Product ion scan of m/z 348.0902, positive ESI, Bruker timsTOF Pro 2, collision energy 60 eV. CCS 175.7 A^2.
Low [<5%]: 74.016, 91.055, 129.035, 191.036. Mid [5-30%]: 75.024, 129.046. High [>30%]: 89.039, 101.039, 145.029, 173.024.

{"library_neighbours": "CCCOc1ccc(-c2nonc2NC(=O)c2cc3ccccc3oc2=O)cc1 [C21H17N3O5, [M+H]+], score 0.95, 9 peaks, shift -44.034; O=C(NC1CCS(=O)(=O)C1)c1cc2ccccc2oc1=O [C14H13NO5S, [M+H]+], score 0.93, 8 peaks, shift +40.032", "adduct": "[M+H]+", "neutral_mass": "347.0827", "candidate_formulas": "C13H13F4N5S (+0.4 ppm), C17H17NO5S (+0.5 ppm), C14H16ClF2N3O3 (-5.5 ppm); 85 CHNOPSFCl formulas within 10 ppm", "formula": "C17H17NO5S", "precursor_ion": "C17H18NO5S+", "smiles": "C1(N(C(=O)c2cc3ccccc3oc2=O)C2CC2)CCS(=O)(=O)C1"}
